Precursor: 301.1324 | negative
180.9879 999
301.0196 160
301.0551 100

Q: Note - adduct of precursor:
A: [M+Cl]-
Q: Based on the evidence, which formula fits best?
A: C14H22N2O3
Q: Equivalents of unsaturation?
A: 5
Q: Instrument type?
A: Orbitrap ID-X, MSn scans merged into one pseudo-MS2
Q: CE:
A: merged NCE 15/20/40/60
